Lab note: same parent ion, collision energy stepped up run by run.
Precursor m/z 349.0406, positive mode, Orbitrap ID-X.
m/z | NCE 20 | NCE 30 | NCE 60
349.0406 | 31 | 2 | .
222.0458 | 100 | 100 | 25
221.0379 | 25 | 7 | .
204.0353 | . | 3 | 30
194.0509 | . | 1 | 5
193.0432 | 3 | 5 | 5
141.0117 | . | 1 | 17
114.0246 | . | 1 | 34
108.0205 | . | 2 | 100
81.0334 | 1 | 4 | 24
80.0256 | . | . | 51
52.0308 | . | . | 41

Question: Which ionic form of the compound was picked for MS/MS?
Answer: [M+H]+
Question: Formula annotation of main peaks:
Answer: 222.0458 C10H10N2O2S+; 221.0379 C10H9N2O2S+; 204.0353 C10H8N2OS+; 141.0117 C5H5N2OS+; 114.0246 C4H6N2S+; 81.0334 C5H5O+; 52.0308 C4H4+
Question: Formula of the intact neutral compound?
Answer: C16H13ClN2O3S
Question: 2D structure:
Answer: c1ccc(Cl)c(OCc2ccc(C(=O)Nc3ncc(C)s3)o2)c1
